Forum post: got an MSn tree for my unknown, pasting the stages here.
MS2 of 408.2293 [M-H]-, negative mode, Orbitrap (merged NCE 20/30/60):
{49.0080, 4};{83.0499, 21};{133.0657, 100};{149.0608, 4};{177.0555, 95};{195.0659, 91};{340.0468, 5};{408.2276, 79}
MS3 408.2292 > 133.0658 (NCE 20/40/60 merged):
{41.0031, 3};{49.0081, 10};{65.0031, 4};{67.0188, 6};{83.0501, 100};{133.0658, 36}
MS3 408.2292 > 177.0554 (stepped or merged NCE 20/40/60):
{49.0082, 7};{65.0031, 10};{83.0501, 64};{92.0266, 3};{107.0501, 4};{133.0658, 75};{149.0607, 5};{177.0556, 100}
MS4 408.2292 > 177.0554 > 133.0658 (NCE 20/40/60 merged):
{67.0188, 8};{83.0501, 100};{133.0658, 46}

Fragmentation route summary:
C24H30N3O3- -(C15H21N3O2)-> C9H9O-
C24H30N3O3- -(C14H21N3)-> C10H9O3- -(CO2)-> C9H9O-
formula: C24H31N3O3
class: Benzenoids > Benzene and substituted derivatives > Benzoic acids and derivatives
smiles: CC(C)c1cc(C(=O)N2Cc3ccc(CN4CCN(C)CC4)cc3C2)c(O)cc1O
name: Onalespib
